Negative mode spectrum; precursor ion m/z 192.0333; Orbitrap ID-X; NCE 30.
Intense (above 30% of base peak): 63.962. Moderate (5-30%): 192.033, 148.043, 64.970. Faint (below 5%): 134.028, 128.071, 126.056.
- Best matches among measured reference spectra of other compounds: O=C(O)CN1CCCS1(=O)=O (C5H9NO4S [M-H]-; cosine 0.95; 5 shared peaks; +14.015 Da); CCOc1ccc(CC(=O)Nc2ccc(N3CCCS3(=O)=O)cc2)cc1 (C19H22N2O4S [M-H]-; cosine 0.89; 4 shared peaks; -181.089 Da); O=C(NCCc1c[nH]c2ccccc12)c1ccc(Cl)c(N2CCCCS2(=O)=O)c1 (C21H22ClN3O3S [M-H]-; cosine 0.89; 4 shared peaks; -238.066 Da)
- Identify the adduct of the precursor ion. [M-H]-
- Molecular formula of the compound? C6H11NO4S
- Which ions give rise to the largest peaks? 148.043 C5H10NO2S-, 64.970 HO2S-, 63.962 O2S-
- Double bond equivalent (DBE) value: 2
- Which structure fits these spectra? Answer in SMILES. O=C(O)CN1CCCCS1(=O)=O
